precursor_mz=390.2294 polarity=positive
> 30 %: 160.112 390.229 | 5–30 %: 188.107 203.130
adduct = [M+H]+
neutral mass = 389.2216
candidate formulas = C23H27N5O (+1.4 ppm), C22H32ClN3O (-3.3 ppm), C13H33F2N7S2 (+3.7 ppm), C22H31NO5 (+4.9 ppm); 26 CHNOPSFCl formulas within 5 ppm
formula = C23H27N5O
fragments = 203.130 C11H15N4+, 188.107 C12H14NO+, 160.112 C11H14N+
rdbe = 13
instrument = Orbitrap ID-X
collision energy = NCE 20
